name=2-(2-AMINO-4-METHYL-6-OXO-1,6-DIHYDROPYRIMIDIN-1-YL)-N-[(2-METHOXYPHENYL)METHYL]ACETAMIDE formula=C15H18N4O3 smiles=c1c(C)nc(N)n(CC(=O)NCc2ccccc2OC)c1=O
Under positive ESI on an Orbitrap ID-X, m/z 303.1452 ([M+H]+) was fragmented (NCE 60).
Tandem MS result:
over 30%: 138.0659. 5 to 30%: 91.0538; 121.0645; 109.0393; 96.0440; 166.0610; 109.0644; 93.0695; 119.0601. up to 5%: 55.0176.
